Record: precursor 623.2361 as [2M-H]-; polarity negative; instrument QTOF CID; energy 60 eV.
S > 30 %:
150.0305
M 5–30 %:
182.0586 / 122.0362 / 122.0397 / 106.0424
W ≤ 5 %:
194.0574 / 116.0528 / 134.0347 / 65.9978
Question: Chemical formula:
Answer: C16H16N4O3
Question: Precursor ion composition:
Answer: C32H31N8O6-
Question: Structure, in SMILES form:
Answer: COC(=O)C(Cc1c[nH]c2ccccc12)NC(=O)c1cc[nH]n1
Question: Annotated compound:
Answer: methyl 3-(1H-indol-3-yl)-2-[(1H-pyrazol-3-yl)formamido]propanoate
